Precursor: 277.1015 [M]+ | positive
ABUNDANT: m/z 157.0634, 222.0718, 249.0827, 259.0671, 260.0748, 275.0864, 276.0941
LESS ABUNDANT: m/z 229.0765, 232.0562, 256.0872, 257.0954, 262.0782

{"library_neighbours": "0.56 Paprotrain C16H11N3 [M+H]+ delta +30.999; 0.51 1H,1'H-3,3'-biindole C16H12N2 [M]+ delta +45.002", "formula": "C17H12FN3", "fragments": "276.0941 C17H11FN3+; 260.0748 C17H9FN2+; 259.0671 C17H8FN2+; 249.0827 C16H10FN2+; 157.0634 C9H7N3+", "groups": "nitrile; benzene ring; indole; aryl fluoride", "smiles": "c1ccc(F)cc1C=Cc1ccc2c(C#N)c(N)[nH]c2c1", "instrument": "Orbitrap ID-X", "collision_energy": "NCE 60"}
